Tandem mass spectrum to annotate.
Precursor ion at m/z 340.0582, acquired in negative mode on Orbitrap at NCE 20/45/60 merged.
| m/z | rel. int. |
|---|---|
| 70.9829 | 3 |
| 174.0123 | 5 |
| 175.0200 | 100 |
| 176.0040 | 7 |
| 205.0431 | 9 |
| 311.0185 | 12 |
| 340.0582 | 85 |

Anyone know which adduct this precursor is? [M-H]-. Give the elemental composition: C17H15N3OS2. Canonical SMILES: CCSc1ccc(C(=O)Nc2nc(-c3cccnc3)cs2)cc1. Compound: 4-(ethylthio)-N-(4-(pyridin-3-yl)thiazol-2-yl)benzamide.
